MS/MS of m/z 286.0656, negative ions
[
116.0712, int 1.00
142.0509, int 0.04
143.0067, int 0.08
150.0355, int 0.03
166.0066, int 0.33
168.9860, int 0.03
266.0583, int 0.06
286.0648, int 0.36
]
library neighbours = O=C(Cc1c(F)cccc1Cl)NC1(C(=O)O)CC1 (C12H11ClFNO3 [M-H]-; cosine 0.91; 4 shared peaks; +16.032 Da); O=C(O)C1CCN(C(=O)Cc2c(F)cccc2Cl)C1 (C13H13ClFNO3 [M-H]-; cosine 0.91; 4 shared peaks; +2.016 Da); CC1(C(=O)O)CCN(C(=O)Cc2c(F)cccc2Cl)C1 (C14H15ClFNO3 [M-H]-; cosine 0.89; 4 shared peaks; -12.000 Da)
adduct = [M-H]-
neutral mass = 287.0724
candidate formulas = C6H15ClFN7OS (-0.9 ppm), C13H15ClFNO3 (+1.5 ppm), C11H17ClF3NS (+2.2 ppm), C12H12F3N3S (+8.6 ppm); 39 CHNOPSFCl formulas within 10 ppm
formula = C13H15ClFNO3
fragments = 166.0066 C8H5ClNO-, 143.0067 C7H5ClF-, 116.0712 C5H10NO2-
smiles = O=C(Cc1c(F)cccc1Cl)NCC(C)(C)C(=O)O
instrument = Bruker timsTOF Pro 2
collision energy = 20 eV
ccs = 167.4
